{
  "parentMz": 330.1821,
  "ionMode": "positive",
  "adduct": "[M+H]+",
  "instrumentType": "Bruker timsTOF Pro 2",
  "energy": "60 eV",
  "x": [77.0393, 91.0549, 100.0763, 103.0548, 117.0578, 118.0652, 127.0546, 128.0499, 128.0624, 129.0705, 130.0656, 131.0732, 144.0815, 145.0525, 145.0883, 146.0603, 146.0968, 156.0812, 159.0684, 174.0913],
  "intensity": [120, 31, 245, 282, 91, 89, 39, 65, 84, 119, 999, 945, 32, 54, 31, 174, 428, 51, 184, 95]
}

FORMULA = C18H23N3O3
FRAGMENTS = 146.0968 C10H12N+, 131.0732 C9H9N+, 130.0656 C9H8N+
SMILES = CCNC(=O)C1CN(C(=O)Cc2c[nH]c3cccc(OCC)c23)C1
